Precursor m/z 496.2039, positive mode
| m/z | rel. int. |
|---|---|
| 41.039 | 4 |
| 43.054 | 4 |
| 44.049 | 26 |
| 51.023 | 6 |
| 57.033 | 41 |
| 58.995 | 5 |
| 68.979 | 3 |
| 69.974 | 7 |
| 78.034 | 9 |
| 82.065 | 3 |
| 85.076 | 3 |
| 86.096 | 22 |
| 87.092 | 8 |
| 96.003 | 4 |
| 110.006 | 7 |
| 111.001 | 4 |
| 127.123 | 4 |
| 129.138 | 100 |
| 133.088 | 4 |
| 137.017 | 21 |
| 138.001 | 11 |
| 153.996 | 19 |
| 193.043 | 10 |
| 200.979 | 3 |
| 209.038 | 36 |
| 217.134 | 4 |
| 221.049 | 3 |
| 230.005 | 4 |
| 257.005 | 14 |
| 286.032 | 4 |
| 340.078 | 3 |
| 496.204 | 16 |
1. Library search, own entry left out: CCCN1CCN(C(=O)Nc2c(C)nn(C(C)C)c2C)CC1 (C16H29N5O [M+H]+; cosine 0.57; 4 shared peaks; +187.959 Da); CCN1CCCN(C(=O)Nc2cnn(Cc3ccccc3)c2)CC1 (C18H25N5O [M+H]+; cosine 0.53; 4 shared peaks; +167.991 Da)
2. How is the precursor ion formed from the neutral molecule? [M+H]+
3. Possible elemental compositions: C16H36Cl2FN7O3S (+1.0 ppm), C22H33N5O4S2 (-1.6 ppm), C28H31FNO4P (-1.7 ppm), C19H32Cl2F5N5 (+2.3 ppm), C20H32F2N3O7P (+4.1 ppm); 146 CHNOPSFCl formulas within 5 ppm
4. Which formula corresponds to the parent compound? C22H33N5O4S2
5. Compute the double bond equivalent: 9
6. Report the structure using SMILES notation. CCCN1CCN(C(=O)C2CCN(S(=O)(=O)c3cc(-c4noc(CC)n4)sc3C)CC2)CC1
7. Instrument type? Orbitrap ID-X, MSn scans merged into one pseudo-MS2
8. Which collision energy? NCE 20/40/45/60 merged
